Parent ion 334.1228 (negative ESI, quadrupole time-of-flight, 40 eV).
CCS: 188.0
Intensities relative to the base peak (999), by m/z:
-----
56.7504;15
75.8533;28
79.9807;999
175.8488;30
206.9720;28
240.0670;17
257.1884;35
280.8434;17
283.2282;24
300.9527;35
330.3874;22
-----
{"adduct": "[M-H]-", "neutral_mass": "335.1304", "formula": "C16H21N3O3S", "precursor_ion": "C16H20N3O3S-", "name": "1-[3-(1H-indol-5-yl)propanoyl]piperidine-3-sulfonamide", "smiles": "C1(S(N)(=O)=O)CCCN(C(=O)CCc2ccc3[nH]ccc3c2)C1"}
